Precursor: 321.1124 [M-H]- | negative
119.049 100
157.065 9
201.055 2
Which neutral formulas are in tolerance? C21H19FS (+1.6 ppm), C20H18O4 (-2.6 ppm), C11H17F3N6S (+2.9 ppm), C11H20FN4O4P (-2.9 ppm); 30 CHNOPSFCl formulas within 5 ppm
Which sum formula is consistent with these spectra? C20H18O4
For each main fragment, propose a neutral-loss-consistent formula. 157.065 C11H9O-; 119.049 C8H7O-
Q: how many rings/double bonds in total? 12
Biosynthetic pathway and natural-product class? Shikimates and Phenylpropanoids > Flavonoids > Chalcones
SMILES: CC1(C)C=Cc2c(ccc(C(=O)C=Cc3ccc(O)cc3)c2O)O1
Structure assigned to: Isobavachromene
Instrument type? Orbitrap ID-X
CE: NCE 60
